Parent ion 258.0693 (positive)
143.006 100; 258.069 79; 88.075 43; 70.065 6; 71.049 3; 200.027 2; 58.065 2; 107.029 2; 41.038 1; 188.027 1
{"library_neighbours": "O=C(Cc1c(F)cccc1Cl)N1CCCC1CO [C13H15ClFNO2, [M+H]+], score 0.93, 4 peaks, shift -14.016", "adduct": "[M+H]+", "formula": "C12H13ClFNO2", "fragments": "143.006 C7H5ClF+; 88.075 C4H10NO+; 70.065 C4H8N+", "rdbe": "6", "groups": "amide, alcohol, benzene ring, aryl fluoride, aryl chloride", "smiles": "O=C(Cc1c(F)cccc1Cl)N1CC(CO)C1", "instrument": "Orbitrap ID-X", "collision_energy": "stepped or merged NCE 20/30/60"}
